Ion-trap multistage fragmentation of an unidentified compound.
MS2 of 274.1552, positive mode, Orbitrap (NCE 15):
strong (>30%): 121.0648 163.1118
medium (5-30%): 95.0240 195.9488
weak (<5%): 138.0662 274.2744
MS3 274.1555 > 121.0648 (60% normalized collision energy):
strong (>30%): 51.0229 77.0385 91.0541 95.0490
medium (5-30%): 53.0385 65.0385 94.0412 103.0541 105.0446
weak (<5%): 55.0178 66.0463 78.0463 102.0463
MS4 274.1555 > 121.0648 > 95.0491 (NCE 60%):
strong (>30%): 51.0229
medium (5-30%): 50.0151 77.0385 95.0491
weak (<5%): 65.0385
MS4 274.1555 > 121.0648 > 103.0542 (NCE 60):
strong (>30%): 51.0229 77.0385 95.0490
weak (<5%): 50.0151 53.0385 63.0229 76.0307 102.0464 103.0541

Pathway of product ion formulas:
C15H20N3O2+ -(C7H11N3O)-> C8H9O+ -(C2H2)-> C6H7O+
C15H20N3O2+ -(C7H11N3O)-> C8H9O+ -(H2O)-> C8H7+
Q: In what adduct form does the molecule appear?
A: [M+H]+
Q: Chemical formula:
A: C15H19N3O2
Q: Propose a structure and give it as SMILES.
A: O(c1ccc(C(C)NC(=O)c2cn[nH]c2)cc1)C(C)C
